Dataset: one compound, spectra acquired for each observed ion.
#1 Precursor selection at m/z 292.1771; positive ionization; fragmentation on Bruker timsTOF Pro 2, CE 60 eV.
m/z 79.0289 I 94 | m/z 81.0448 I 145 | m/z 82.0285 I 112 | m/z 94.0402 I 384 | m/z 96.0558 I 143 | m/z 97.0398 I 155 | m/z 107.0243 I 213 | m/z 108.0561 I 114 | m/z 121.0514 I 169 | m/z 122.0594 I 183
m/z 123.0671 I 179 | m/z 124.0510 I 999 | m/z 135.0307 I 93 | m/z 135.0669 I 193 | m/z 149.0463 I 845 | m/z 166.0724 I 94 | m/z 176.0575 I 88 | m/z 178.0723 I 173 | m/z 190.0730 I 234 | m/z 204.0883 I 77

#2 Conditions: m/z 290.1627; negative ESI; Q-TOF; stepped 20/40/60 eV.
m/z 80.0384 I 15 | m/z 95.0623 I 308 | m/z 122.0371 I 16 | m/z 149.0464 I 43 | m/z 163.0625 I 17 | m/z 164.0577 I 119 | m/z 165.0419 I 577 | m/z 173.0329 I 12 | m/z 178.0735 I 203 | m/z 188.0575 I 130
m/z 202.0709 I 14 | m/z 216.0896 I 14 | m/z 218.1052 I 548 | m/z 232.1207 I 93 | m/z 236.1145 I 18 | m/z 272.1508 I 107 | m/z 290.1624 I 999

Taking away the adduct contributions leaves 291.1698 from 292.1771 as [M+H]+; 291.1700 from 290.1627 as [M-H]-.
FORMULA	C14H21N5O2
FRAGMENTS	from the [M-H]- precursor, 272.1508 C14H18N5O-; 218.1052 C10H12N5O-; 188.0575 C8H6N5O-; 178.0735 C7H8N5O-; 164.0577 C6H6N5O-
SMILES	CCC1CN(c2nc3c(cnn3C)c(=O)[nH]2)C(CC)CO1
